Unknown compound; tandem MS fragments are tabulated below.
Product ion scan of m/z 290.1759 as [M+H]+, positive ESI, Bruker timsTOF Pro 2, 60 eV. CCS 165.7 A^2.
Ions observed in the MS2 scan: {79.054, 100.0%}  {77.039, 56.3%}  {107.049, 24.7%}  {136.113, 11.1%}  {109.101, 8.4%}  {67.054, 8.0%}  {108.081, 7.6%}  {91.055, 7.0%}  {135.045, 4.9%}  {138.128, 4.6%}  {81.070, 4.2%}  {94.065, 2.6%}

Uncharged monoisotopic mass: 289.1678. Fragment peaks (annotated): 136.113 C9H14N+; 109.101 C8H13+; 108.081 C7H10N+; 107.049 C7H7O+; 91.055 C7H7+; 79.054 C6H7+; 77.039 C6H5+; 67.054 C5H7+. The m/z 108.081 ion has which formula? C7H10N+. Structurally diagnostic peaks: 91.055 = benzyl/tropylium, 77.039 = phenyl. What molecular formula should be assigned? C17H23NO3. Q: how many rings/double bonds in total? 7. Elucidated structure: O=C(O)C(c1ccccc1)N1CCC2(O)CCCCC2C1.
